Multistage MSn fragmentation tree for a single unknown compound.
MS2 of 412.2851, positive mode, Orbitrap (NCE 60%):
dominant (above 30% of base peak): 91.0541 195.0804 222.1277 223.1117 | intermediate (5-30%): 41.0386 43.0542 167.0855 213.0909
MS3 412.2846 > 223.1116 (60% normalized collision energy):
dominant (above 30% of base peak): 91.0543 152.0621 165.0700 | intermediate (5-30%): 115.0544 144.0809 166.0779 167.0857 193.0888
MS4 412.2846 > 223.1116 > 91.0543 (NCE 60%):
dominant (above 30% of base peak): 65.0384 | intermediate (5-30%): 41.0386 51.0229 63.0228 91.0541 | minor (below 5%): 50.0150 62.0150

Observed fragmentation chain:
C26H38NO3+ -(C10H23NO2)-> C16H15O+ -(C9H8O)-> C7H7+
1. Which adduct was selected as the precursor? [M+H]+
2. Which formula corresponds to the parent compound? C26H37NO3
3. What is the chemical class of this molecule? Diphenylmethanes
4. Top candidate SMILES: CC(C)C(=O)Oc1ccc(CO)cc1C(CCN(C(C)C)C(C)C)c1ccccc1
5. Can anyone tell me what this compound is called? Fesoterodine
